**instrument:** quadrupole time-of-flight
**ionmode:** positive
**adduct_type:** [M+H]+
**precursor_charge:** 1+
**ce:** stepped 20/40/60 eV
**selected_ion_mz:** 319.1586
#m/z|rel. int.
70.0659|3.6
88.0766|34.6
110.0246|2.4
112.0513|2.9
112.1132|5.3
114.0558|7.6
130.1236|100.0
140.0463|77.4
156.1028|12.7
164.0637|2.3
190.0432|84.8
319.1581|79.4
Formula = C13H20F2N4O3
Groups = urea, pyrazole
Smiles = C1CC(C)OC(C)CN1C(=O)Nc1cc(OC(F)F)n(C)n1
